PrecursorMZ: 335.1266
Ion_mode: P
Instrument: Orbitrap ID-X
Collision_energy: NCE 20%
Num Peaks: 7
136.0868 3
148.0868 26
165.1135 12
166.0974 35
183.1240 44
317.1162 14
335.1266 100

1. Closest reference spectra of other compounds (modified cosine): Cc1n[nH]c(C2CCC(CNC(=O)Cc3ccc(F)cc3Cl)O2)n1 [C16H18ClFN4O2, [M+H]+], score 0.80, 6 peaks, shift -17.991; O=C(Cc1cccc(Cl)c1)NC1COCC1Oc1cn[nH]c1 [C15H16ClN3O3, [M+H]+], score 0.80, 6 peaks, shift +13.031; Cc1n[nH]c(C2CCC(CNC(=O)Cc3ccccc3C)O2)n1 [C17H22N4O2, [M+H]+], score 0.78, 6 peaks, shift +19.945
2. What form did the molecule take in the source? [M+H]+
3. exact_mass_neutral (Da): 334.1197
4. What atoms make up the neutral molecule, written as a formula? C16H19ClN4O2
5. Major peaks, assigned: 317.1162 C16H18ClN4O+, 183.1240 C8H15N4O+, 166.0974 C8H12N3O+, 165.1135 C8H13N4+, 148.0868 C8H10N3+, 136.0868 C7H10N3+
6. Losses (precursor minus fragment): H2O (water) to 317.1162
7. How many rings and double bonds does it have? 9
8. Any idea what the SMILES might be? Cc1nc(C2CCC(CNC(=O)Cc3ccccc3Cl)O2)n[nH]1
